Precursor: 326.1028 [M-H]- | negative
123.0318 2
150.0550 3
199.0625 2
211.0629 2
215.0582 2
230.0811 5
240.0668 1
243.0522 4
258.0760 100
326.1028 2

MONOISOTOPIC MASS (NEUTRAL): 327.1107. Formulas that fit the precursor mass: C13H18ClN5O3 (+0.8 ppm), C18H17NO5 (-1.8 ppm), C13H17F4NO4 (+2.2 ppm), C13H20F3NO3S (-4.7 ppm), C8H18ClF4N5O2 (+4.8 ppm); 27 CHNOPSFCl formulas within 5 ppm. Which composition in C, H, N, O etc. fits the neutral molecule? C18H17NO5. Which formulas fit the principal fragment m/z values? 258.0760 C14H12NO4-, 243.0522 C13H9NO4-, 230.0811 C13H12NO3-. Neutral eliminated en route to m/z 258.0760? C4H4O. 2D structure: c1coc(C(O)(CNC(=O)c2ccc(OC)cc2)c2ccoc2)c1. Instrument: Orbitrap ID-X. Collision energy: NCE 20%.
